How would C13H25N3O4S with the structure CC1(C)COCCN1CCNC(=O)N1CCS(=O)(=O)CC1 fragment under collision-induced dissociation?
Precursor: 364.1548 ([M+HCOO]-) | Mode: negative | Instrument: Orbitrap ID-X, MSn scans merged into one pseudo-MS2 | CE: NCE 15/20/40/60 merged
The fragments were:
No.,m/z,RelativeIntensity
1,44.9977,795
2,63.9623,474
3,64.9701,110
4,70.0660,57
5,134.0279,380
6,226.1560,68
7,318.1493,1000
8,364.1550,170
